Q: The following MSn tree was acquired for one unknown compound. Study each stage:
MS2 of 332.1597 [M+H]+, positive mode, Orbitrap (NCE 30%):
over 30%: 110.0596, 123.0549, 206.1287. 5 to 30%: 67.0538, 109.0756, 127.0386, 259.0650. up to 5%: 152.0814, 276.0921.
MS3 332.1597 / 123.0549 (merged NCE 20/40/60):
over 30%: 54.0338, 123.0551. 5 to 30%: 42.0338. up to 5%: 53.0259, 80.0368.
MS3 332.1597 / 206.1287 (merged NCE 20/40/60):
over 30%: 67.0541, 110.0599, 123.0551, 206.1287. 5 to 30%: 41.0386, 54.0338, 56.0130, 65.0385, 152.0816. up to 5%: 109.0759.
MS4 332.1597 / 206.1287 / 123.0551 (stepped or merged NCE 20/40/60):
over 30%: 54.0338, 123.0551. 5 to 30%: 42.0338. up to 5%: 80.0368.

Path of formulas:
C17H22N3O4+, minus C11H15NO3 gives C6H7N2O+
C17H22N3O4+, minus C6H6O3 gives C11H16N3O+, minus C5H9N gives C6H7N2O+
1. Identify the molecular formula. C17H21N3O4
2. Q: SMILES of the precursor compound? Cc1cc(C(=O)N2CCC(Oc3cc(C)oc(=O)c3)CC2)n(C)n1
